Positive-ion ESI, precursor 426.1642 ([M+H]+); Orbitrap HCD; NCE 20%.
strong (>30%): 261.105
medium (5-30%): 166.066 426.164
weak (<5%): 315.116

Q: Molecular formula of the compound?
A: C23H24FN3O2S
Q: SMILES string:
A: CCc1c(C#N)c(SCCC(=O)Nc2ccc(F)cc2)nc2c1C(=O)CC(C)(C)C2
